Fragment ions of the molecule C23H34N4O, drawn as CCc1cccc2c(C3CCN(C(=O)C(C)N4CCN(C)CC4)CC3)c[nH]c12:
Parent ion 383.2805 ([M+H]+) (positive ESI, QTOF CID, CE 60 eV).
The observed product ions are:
strong (>30%): 84.082 127.124
medium (5-30%): 70.066 97.077 98.085 112.100
weak (<5%): 82.066
Ion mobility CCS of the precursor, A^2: 205.0
